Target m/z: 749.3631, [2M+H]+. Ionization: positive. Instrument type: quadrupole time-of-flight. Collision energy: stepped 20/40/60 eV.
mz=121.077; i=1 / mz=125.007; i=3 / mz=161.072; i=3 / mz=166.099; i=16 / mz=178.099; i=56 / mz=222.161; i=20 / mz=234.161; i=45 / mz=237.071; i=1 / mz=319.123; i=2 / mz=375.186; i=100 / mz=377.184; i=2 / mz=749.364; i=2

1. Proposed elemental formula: C19H26N4O2S
2. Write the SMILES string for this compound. Cc1cc(C(=O)NCC2CC(=O)N(C(C)(C)C)C2c2cnn(C)c2)cs1
